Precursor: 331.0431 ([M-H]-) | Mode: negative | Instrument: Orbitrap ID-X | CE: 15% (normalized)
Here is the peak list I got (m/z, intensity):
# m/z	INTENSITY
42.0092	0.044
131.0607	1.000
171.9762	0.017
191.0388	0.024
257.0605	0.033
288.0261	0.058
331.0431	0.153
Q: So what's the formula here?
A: C13H12N6OS2
Q: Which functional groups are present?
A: amide; thioether; benzene ring; thiazole
Q: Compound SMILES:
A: Cc1ccc(-n2nnnc2SCC(=O)Nc2nccs2)cc1
